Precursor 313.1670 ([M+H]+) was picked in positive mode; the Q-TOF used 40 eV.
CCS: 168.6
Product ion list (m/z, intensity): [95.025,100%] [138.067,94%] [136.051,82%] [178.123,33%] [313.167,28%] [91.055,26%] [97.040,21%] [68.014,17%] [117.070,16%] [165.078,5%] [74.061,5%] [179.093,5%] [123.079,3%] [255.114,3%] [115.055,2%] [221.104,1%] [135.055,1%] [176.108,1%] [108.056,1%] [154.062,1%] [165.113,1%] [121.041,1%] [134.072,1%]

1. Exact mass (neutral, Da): 312.1586
2. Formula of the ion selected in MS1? C17H21N4O2+
3. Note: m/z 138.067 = C6H8N3O+
4. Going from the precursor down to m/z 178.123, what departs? C6H5N3O
5. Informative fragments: 91.055 = benzyl/tropylium
6. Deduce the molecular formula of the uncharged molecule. C17H20N4O2
7. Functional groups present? amide; aniline nitrogen; benzene ring; morpholine; pyrimidine
8. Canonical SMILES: Cc1ncc(C(=O)N2CCOC(Cc3ccccc3)C2)c(N)n1
